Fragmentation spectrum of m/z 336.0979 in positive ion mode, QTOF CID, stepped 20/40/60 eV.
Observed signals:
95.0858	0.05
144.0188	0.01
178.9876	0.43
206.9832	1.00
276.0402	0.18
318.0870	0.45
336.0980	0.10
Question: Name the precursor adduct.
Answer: [M+H]+
Question: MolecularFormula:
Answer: C15H17ClF3NO2
Question: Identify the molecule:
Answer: 1-{1-[4-chloro-3-(trifluoromethyl)benzoyl]pyrrolidin-2-yl}propan-2-ol
Question: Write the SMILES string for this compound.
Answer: CC(O)CC1CCCN1C(=O)c1ccc(Cl)c(C(F)(F)F)c1
